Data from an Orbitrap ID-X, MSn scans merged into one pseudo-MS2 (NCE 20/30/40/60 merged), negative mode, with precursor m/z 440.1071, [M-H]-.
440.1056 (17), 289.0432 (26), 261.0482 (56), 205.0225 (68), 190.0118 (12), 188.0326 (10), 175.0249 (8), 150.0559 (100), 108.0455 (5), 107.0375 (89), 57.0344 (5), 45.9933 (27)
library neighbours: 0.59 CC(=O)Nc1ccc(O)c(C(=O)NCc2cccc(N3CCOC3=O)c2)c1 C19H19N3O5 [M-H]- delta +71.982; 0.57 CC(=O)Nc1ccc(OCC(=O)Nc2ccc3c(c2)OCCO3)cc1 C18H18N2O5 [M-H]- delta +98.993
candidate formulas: C19H18F3N3O6 (-0.9 ppm), C21H23F3NO2PS (+1.0 ppm), C20H20ClN7OS (+1.2 ppm), C23H13F2N7O (-1.3 ppm), C13H23ClF3N3O8 (+4.1 ppm); 133 CHNOPSFCl formulas within 5 ppm
formula: C19H18F3N3O6
smiles: CC(=O)Nc1ccc(OCC(C)(O)C(=O)Nc2ccc([N+](=O)[O-])c(C(F)(F)F)c2)cc1
name: Andarine
